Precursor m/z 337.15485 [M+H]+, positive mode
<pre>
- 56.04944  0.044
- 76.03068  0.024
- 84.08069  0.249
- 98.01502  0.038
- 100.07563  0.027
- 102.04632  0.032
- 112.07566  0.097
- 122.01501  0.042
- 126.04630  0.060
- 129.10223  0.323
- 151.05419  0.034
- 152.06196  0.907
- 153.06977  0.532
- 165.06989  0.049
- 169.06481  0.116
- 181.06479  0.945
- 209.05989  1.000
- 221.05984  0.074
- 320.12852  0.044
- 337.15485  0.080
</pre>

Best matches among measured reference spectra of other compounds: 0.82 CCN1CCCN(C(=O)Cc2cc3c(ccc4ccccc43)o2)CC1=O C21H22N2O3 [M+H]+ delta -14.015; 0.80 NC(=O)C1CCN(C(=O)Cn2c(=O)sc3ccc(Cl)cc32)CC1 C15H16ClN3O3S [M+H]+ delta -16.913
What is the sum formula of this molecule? C20H20N2O3
What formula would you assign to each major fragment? 209.05989 C14H9O2+; 181.06479 C13H9O+; 152.06196 C12H8+
Which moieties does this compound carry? amide; benzene ring; piperidine; furan
Candidate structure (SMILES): O=C(N)C1CCCN(C(=O)Cc2cc3c(ccc4ccccc43)o2)C1
Instrument: Orbitrap ID-X, MSn scans merged into one pseudo-MS2
CE: stepped or merged NCE 20/30/40/60
